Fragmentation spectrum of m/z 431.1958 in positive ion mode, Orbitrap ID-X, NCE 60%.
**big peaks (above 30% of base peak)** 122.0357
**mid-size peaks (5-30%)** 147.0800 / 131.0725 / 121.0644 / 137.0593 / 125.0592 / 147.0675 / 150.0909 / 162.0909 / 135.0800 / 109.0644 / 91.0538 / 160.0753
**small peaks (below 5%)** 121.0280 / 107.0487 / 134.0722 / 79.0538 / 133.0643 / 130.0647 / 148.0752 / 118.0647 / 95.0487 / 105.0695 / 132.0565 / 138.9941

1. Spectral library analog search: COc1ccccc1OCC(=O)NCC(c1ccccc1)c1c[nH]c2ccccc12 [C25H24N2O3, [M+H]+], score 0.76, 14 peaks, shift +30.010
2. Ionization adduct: [M+H]+
3. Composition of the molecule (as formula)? C26H26N2O4
4. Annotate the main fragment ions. 162.0909 C10H12NO+; 150.0909 C9H12NO+; 147.0675 C9H9NO+; 137.0593 C8H9O2+; 131.0725 C9H9N+; 125.0592 C7H9O2+; 122.0357 C7H6O2+; 121.0644 C8H9O+
5. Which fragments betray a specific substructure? 91.0538 = benzyl/tropylium
6. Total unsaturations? 15
7. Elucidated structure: COc1ccc(C(CNC(=O)COc2ccccc2OC)c2c[nH]c3ccccc23)cc1
